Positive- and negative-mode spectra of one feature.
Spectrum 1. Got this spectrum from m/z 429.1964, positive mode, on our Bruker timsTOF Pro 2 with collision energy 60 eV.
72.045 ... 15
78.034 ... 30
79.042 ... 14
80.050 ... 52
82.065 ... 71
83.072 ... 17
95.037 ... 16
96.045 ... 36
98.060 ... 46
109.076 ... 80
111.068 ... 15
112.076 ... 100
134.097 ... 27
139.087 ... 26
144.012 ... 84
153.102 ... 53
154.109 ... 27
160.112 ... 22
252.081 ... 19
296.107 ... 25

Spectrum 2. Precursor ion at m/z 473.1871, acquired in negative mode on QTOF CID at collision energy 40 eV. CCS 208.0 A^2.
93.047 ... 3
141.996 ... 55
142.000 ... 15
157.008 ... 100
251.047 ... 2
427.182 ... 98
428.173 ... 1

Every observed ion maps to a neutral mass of 428.1891 from 429.1964 as [M+H]+, 428.1889 from 473.1871 as [M+HCOO]-.
Which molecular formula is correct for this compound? C22H28N4O3S. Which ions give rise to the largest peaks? from the [M+H]+ precursor, 153.102 C8H13N2O+; 144.012 C5H6NO2S+; 112.076 C6H10NO+; 109.076 C6H9N2+; 82.065 C5H8N+. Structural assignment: C1CN(S(=O)(=O)c2cccnc2)CCC1C(=O)NCCN1CCc2ccccc2C1. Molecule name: 1-(pyridine-3-sulfonyl)-N-[2-(1,2,3,4-tetrahydroisoquinolin-2-yl)ethyl]piperidine-4-carboxamide.
